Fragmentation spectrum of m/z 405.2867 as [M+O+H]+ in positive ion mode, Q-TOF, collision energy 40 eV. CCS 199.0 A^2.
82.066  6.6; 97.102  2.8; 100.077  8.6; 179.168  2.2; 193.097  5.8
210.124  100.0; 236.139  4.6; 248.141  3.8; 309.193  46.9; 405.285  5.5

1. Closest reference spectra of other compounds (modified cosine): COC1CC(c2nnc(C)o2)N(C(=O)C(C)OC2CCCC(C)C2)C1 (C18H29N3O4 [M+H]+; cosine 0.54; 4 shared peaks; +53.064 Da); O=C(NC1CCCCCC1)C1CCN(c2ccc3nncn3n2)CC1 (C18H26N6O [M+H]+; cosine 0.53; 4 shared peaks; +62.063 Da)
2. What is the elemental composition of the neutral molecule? C22H36N4O2
3. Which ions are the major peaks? 236.139 C12H18N3O2+, 210.124 C10H16N3O2+, 193.097 C10H13N2O2+, 100.077 C5H10NO+, 82.066 C5H8N+
4. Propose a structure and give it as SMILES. CC1CCCC(N2CCC(NCC3CCC(c4nc(C5CC5)no4)O3)CC2)C1
